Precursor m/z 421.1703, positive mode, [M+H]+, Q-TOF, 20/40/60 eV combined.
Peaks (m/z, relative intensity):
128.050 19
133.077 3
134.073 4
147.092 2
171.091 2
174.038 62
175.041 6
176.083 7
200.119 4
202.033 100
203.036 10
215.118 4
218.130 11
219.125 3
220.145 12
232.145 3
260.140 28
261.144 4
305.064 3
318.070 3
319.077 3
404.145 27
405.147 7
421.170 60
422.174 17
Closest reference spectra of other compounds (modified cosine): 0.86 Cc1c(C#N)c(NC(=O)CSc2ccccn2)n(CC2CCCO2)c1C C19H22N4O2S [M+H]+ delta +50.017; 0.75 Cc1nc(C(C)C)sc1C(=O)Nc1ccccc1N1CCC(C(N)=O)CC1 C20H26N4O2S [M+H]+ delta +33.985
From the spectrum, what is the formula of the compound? C23H24N4O2S
Structure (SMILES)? Cc1c(C#N)c(NC(=O)CSc2ccc3ccccc3n2)n(CC2CCCO2)c1C
